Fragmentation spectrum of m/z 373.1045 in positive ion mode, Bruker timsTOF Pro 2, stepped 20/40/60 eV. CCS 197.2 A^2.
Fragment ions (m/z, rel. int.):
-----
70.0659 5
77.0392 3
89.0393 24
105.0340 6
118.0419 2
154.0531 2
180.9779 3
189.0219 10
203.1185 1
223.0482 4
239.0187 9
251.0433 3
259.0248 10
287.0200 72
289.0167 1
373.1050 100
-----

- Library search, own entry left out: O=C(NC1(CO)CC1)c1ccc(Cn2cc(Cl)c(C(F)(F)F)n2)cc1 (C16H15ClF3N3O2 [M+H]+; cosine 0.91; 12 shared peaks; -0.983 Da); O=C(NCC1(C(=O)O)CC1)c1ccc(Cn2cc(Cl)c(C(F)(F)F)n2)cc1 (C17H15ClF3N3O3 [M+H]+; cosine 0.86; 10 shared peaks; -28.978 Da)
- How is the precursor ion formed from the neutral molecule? [M+H]+
- Exact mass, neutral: 372.0965
- Formula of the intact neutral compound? C16H16ClF3N4O
- The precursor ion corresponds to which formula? C16H17ClF3N4O+
- What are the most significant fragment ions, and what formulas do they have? 287.0200 C12H7ClF3N2O+; 259.0248 C11H7ClF3N2+; 239.0187 C11H6ClF2N2+; 189.0219 C10H6ClN2+; 105.0340 C7H5O+
- Identify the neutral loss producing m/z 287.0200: C4H10N2
- Any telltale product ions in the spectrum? 105.0340 = benzoyl; 70.0659 = pyrrolinium (proline/pyrrolidine immonium)
- Structural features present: amide, secondary amine, benzene ring, pyrrolidine, pyrazole, trifluoromethyl, aryl chloride
- Structure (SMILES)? O=C(NC1CCNC1)c1ccc(Cn2cc(Cl)c(C(F)(F)F)n2)cc1
